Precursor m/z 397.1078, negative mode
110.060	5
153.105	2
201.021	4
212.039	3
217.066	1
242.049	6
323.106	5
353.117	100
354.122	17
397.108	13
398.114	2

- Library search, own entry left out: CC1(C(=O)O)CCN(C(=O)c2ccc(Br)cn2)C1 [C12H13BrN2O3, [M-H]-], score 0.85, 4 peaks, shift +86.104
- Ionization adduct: [M-H]-
- Which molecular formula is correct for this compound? C17H22N2O7S
- Major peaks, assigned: 353.117 C16H21N2O5S-; 242.049 C10H12NO4S-; 110.060 C6H8NO-
- What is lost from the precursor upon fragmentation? CO2 (carbon dioxide) to 353.117
- Tentative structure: c1cc(OC)cc(S(=O)(=O)N2CCN(C(=O)C3(C(=O)O)CC3)CC2)c1OC
- Instrument: Bruker timsTOF Pro 2
- Collision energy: 20 eV
- CCS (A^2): 209.2
